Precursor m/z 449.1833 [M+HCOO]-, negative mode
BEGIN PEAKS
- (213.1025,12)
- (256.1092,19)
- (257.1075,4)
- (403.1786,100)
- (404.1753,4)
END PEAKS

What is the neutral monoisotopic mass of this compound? 404.1848. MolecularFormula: C23H24N4O3. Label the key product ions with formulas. 403.1786 C23H23N4O3-, 256.1092 C14H14N3O2-, 213.1025 C13H13N2O-. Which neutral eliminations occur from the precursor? CH2O2 (formic acid from the adduct) to 403.1786. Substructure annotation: amide, benzene ring, pyrazole. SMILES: c1ccccc1-n1cc(C2OCCC2C(=O)NCc2ccc(NC(C)=O)cc2)cn1. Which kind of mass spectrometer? Bruker timsTOF Pro 2. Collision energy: 20 eV. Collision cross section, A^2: 203.4.
